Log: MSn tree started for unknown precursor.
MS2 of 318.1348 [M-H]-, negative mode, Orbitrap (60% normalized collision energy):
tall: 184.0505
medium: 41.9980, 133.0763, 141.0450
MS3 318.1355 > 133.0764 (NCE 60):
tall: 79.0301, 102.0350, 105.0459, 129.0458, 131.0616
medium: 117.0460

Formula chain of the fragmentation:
C18H16N5O- -(C10H7N3O)-> C8H9N2-
Which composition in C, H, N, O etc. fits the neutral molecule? C18H17N5O
Please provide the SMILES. C1CCc2ncnc(C(=O)Nc3cccc(-c4ccn[nH]4)c3)c2C1
